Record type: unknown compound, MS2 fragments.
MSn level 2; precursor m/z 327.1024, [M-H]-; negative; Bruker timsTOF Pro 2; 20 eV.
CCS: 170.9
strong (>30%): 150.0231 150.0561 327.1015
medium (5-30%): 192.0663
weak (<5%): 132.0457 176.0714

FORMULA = C14H20N2O5S
SMILES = c1(C)ccc(C(=O)NCCS(=O)(=O)N2CCOCC2)c(O)c1
